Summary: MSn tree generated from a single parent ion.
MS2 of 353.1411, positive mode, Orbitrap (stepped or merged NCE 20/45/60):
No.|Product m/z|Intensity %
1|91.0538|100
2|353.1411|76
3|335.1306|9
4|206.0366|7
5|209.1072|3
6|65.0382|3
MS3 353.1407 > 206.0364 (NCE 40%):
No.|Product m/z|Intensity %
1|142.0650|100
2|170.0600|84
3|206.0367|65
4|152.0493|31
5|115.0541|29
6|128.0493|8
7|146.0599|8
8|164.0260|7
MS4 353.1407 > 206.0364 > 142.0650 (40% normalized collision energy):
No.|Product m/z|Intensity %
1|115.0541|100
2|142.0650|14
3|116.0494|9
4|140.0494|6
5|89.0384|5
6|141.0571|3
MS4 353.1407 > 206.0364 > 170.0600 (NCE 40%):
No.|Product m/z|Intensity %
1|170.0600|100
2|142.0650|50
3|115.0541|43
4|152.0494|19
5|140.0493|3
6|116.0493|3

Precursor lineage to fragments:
C21H22ClN2O+ -(C10H13N)-> C11H9ClNO+ -(CHClO)-> C10H8N+
C21H22ClN2O+ -(C10H13N)-> C11H9ClNO+ -(ClH)-> C11H8NO+
Question: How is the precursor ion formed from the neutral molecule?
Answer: [M+H]+
Question: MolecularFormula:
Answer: C21H21ClN2O
Question: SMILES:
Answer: OC1(c2cc3ccccc3nc2Cl)CCN(Cc2ccccc2)CC1
